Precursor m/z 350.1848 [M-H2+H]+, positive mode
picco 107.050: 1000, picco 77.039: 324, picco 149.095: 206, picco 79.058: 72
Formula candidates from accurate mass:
C14H22FN9O (+0.1 ppm), C11H23F2N9O2 (-3.1 ppm), C21H25N3O2 (-4.3 ppm), C20H30ClNO2 (-9.5 ppm), C11H26ClN9O2 (+9.6 ppm); 29 CHNOPSFCl formulas within 10 ppm
Identify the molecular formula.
C21H25N3O2
Parent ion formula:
C21H24N3O2+
Main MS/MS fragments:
149.095 C10H13O+; 107.050 C7H7O+; 77.039 C6H5+
What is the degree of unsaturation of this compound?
11
Candidate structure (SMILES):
Cc1ccc(-c2noc(CN(C)Cc3cccc(OC(C)C)c3)n2)cc1
Name:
methyl({[3-(4-methylphenyl)-1,2,4-oxadiazol-5-yl]methyl}){[3-(propan-2-yloxy)phenyl]methyl}amine
MS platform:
Bruker timsTOF Pro 2
Collision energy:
60 eV
Collision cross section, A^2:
198.9
